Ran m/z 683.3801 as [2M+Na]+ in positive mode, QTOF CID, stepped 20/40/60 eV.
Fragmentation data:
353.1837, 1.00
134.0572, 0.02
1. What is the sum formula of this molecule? C19H26N2O3
2. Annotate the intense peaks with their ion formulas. 353.1837 C19H26N2NaO3+
3. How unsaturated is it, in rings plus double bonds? 8
4. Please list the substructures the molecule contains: carboxylic acid, urea, benzene ring, piperidine
5. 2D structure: C1CC(C(=O)O)CCN1C(=O)N1CCC(Cc2ccccc2)CC1
